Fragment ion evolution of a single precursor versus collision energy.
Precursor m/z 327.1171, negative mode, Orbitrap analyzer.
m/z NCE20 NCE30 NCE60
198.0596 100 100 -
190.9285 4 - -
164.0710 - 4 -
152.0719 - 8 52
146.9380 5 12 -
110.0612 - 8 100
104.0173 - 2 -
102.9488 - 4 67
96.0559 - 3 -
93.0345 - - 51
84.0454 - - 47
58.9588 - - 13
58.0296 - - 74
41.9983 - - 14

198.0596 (C9H12NO2S-) rules the low-energy spectrum, and 110.0612 (C6H8NO-) rules the high-energy one.
1. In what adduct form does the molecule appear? [M-H]-
2. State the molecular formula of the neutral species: C18H20N2O2S
3. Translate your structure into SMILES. Cc1ccc(CNC(=O)CCSCc2c[nH]c3ccccc23)o1
